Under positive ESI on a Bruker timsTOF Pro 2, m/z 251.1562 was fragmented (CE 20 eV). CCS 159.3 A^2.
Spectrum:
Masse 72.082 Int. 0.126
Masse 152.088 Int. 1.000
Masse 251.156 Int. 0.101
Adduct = [M+H]+
Neutral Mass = 250.1481
Precursor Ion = C14H20FN2O+
Fragments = 152.088 C9H11FN+, 72.082 C4H10N+
Diagnostic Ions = 72.082 = valine immonium
Formula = C14H19FN2O
Rdbe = 6
Groups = amide; primary amine; benzene ring; aryl fluoride
Smiles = CC(C)C(N)C(=O)N1CCc2c(F)cccc2C1
